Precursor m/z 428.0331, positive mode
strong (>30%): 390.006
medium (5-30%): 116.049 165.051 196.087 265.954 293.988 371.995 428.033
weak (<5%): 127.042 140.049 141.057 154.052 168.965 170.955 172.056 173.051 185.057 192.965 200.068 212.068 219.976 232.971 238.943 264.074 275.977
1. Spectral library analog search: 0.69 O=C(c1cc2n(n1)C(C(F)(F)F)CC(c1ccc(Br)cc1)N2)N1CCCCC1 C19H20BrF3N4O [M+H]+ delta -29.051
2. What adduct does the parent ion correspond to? [M+H]+
3. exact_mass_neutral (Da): 427.0256
4. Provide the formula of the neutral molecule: C16H13BrF3N5O
5. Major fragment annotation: 371.995 C14H10BrF3N3O+; 275.977 C11H7BrN3O+; 265.954 C7H4BrF3N3+; 238.943 C6H3BrF3N2+; 185.057 C10H8F3+; 165.051 C10H7F2+; 116.049 C8H6N+
6. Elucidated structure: c1cccc(C2CC(C(F)(F)F)n3nc(C(=O)NCC#N)c(Br)c3N2)c1
7. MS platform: Orbitrap ID-X, MSn scans merged into one pseudo-MS2
8. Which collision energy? merged NCE 20/30/40/60
